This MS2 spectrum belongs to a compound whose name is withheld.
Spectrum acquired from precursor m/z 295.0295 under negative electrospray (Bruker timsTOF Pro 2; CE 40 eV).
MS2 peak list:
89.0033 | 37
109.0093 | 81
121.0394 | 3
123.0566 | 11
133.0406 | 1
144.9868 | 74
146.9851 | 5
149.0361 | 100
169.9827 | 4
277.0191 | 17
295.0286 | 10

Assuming [M-H]-, what neutral mass results? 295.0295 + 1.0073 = 296.0368 Da.
Formula: C13H10ClFN2O3, +1.3 ppm, RDBE 9 (one of 71 candidates at 10 ppm).
Proposed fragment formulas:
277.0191 C13H7ClFN2O2-, loss of water (H2O)
169.9827 C7H2ClFNO-, loss of C6H7NO2
149.0361 C7H5N2O2-, loss of C6H4ClFO
144.9868 C6H3ClFO-, loss of C7H6N2O2
123.0566 C6H7N2O-, loss of C7H2ClFO2
109.0093 C6H2FO-, loss of C7H7ClN2O2
89.0033 C6HO-, loss of C7H8ClFN2O2
Substructure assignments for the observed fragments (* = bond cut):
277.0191 *c1c(Cl)cc(F)cc1C(=O)Nc1c[nH]c(=O)c(C)c1
169.9827 *NC(=O)c1cc(F)cc(Cl)c1*
149.0361 *C(=O)Nc1c[nH]c(=O)c(C)c1
144.9868 *c1cc(F)cc(Cl)c1O
Structure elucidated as Cc1cc(NC(=O)c2cc(F)cc(Cl)c2O)c[nH]c1=O; its formula is C13H10ClFN2O3.
